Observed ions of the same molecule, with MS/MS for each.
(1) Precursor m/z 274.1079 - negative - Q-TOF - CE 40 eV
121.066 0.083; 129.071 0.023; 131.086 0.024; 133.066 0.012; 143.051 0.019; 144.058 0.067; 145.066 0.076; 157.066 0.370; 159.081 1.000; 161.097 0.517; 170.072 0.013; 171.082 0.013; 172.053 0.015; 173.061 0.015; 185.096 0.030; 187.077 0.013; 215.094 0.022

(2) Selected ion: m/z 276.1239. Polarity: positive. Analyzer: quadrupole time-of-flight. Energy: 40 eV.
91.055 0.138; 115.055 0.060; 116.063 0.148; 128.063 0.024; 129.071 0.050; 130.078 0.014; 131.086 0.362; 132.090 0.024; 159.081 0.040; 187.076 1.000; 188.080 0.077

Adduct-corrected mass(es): 275.1152 from 274.1079 as [M-H]-; 275.1166 from 276.1239 as [M+H]+.
Question: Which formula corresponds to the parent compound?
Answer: C15H17NO4
Question: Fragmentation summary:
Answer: from the [M-H]- precursor, 161.097 C11H13O-, 159.081 C11H11O-, 157.066 C11H9O-, 145.066 C10H9O-, 144.058 C10H8O-
Question: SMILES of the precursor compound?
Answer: Cc1ccc(C)c2c(C)c(C(=O)NC(C)C(=O)O)oc12
